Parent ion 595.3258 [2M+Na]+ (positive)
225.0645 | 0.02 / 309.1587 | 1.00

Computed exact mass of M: 286.1681
What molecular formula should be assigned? C17H22N2O2
Formula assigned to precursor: C34H44N4NaO4+
Inferred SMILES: CC(CC)(CC)NC(=O)Cc1coc(-c2ccccc2)n1
Instrument: Bruker timsTOF Pro 2
CE: 60 eV
Collision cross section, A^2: 239.0
